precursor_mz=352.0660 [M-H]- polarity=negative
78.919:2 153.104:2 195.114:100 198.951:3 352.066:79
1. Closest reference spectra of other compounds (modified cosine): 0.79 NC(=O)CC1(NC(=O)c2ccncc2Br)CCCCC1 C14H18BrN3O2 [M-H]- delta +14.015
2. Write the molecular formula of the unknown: C15H20BrN3O2
3. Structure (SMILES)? NC(=O)CC(NC(=O)c1ccncc1Br)C1CCCCC1
4. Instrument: Bruker timsTOF Pro 2
5. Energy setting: 20 eV
6. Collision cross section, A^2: 174.4
